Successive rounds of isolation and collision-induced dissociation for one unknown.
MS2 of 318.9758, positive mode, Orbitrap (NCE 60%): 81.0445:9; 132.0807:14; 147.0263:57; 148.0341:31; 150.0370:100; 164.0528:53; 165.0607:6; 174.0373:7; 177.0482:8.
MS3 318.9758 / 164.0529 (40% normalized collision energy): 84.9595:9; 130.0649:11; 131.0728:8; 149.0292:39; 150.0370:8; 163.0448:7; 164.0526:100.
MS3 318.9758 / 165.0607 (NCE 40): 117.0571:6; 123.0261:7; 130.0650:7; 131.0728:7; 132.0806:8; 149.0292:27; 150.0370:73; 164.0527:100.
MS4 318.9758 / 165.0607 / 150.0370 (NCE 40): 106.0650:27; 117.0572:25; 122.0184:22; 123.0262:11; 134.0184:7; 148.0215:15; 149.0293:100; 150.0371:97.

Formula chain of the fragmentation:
C10H12IN2S+, minus CH2IN gives C9H10NS+
C10H12IN2S+, minus CHIN gives C9H11NS+, minus CH3 gives C8H8NS+
The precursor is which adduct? [M+H]+
What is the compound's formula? C10H11IN2S
SMILES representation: Cc1sc(C)c(C2C=CNC=N2)c1I
